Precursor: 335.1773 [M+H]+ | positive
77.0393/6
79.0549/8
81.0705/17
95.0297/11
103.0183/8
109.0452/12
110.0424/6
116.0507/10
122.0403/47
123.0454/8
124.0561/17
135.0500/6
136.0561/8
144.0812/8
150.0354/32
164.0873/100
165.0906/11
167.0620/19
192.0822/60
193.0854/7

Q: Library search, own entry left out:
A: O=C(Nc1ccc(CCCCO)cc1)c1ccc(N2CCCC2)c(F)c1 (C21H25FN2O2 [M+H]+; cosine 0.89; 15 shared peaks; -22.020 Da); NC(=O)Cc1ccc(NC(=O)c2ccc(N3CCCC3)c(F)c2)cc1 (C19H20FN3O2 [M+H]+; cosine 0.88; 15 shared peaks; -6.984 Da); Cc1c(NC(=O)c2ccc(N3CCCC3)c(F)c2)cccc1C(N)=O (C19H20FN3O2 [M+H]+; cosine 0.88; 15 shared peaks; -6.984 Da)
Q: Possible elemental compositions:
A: C13H26F4N2OS (-0.5 ppm), C18H23FN2O3 (+2.3 ppm), C16H28FO4P (-2.7 ppm); 40 CHNOPSFCl formulas within 10 ppm
Q: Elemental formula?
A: C18H23FN2O3
Q: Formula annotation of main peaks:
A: 192.0822 C11H11FNO+; 167.0620 C8H8FN2O+; 164.0873 C10H11FN+; 150.0354 C8H5FNO+; 124.0561 C7H7FN+; 122.0403 C7H5FN+; 109.0452 C7H6F+; 81.0705 C6H9+
Q: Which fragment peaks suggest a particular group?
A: 109.0452 = fluorobenzyl
Q: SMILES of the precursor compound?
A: O=C(NC1CCC(C(=O)O)CC1)c1ccc(N2CCCC2)c(F)c1
Q: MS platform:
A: Bruker timsTOF Pro 2
Q: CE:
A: 60 eV
Q: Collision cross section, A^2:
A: 186.5
